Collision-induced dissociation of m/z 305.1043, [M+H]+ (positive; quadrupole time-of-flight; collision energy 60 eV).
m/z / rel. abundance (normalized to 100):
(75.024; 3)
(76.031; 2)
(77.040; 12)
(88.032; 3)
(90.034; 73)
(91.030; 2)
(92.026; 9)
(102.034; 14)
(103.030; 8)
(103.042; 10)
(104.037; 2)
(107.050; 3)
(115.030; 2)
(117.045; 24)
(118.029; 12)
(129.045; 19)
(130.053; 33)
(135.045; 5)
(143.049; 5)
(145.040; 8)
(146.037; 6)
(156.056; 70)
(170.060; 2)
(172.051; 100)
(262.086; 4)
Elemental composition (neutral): C17H12N4O2
Write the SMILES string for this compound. COc1ccc(-c2nc(-c3ccc4nccnc4c3)no2)cc1
